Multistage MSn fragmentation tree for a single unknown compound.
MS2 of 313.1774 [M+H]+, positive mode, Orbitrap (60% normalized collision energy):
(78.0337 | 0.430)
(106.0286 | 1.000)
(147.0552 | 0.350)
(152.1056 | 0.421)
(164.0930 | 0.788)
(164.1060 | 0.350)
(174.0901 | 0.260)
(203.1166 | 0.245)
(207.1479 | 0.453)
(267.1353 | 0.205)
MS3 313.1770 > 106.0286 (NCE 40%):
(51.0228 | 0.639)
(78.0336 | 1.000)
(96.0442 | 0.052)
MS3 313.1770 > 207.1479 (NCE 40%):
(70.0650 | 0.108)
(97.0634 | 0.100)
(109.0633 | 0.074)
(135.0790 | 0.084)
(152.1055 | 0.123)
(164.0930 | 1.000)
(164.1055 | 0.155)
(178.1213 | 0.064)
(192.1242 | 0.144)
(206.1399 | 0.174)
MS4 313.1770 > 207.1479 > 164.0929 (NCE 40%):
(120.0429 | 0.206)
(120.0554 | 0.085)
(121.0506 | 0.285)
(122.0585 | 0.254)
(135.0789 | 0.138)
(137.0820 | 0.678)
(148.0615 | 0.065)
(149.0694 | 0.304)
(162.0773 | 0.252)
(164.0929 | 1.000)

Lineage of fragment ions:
C16H21N6O+ -(C10H17N5)-> C6H4NO+
C16H21N6O+ -(C6H4NO)-> C10H17N5+ -(C3H7)-> C7H10N5+
- Based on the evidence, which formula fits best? C16H20N6O
- Inferred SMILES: CN(C)c1nc(N2CCCC2)ncc1NC(=O)c1cccnc1
